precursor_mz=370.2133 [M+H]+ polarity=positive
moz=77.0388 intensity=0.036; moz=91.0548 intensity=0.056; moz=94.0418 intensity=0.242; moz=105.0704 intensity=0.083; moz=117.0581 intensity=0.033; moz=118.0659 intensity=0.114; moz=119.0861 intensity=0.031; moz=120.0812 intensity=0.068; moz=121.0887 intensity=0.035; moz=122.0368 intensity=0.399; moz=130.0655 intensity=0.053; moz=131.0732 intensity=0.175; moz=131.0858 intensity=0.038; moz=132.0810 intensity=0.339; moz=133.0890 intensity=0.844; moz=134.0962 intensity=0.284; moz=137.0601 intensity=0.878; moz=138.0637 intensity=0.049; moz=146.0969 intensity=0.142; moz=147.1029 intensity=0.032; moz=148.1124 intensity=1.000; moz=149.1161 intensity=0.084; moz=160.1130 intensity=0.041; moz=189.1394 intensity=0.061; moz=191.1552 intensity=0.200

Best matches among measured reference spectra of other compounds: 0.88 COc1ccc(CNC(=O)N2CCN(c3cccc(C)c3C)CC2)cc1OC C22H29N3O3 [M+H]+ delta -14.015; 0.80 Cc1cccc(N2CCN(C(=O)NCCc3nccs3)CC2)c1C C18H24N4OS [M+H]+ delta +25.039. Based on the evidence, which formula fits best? C21H27N3O3. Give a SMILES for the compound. COc1cc(CNC(=O)N2CCN(c3cccc(C)c3C)CC2)ccc1O. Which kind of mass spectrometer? Bruker timsTOF Pro 2. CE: 60 eV. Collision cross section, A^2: 186.1.
